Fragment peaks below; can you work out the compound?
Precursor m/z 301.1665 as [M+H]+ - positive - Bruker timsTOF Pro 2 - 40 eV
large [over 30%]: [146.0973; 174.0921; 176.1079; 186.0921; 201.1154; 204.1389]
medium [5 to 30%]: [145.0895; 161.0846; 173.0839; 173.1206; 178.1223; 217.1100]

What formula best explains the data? C16H20N4O2
Resolved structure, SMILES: COc1ccc(C)c2c1N(C(=O)C(C)n1cncn1)CCC2
